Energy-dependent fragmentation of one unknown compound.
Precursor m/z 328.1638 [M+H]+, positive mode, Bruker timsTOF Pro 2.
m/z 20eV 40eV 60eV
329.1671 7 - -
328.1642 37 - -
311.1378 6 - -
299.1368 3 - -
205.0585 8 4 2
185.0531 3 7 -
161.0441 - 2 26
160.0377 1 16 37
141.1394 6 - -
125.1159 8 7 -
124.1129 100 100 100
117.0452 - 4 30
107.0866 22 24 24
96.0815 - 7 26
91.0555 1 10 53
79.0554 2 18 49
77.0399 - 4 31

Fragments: 161.0441 C7H6F3N+; 160.0377 C7H5F3N+; 124.1129 C8H14N+; 117.0452 C7H5N2+; 96.0815 C6H10N+
Formula: C16H20F3N3O
Name: N-{1-aminospiro[2.5]octan-6-yl}-2-[4-(trifluoromethyl)pyridin-3-yl]acetamide
Smiles: NC1CC12CCC(NC(=O)Cc1cnccc1C(F)(F)F)CC2
